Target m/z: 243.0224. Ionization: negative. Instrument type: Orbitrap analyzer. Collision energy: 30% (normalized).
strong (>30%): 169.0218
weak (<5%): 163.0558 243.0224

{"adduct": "[M-H]-", "formula": "C11H10ClFO3", "precursor_ion": "C11H9ClFO3-", "smiles": "c1(C2OCCC2C(=O)O)ccc(Cl)c(F)c1"}
